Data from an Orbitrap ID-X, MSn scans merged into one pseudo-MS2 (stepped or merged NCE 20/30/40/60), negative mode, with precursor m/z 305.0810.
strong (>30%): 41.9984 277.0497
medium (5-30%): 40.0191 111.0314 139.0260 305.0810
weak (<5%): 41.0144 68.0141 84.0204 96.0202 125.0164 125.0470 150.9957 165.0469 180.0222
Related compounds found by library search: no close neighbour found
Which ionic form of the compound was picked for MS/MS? [M-H]-
Give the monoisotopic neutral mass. 306.0884
Formulas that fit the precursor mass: C14H15ClN4O2 (-0.3 ppm), C6H17Cl2FN8O (-1.2 ppm), C13H23O2PS2 (+1.9 ppm), C11H21ClF2O3S (+4.8 ppm); 33 CHNOPSFCl formulas within 5 ppm
Give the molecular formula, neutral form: C14H15ClN4O2
RDBE: 9
Structural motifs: amide; benzene ring; aryl chloride
Identify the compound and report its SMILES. O=C(NCc1n[nH]c(=O)[nH]1)C1(c2cccc(Cl)c2)CCC1
